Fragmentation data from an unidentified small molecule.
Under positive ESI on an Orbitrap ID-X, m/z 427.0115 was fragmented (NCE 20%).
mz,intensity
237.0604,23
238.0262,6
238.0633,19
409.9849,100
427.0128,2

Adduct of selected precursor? [M+H]+. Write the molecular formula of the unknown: C20H15BrN2O2S. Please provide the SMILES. NCCN1C(=O)c2cccc3c(Sc4ccc(Br)cc4)ccc(c23)C1=O. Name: MCL-1/BCL-2-IN-2.
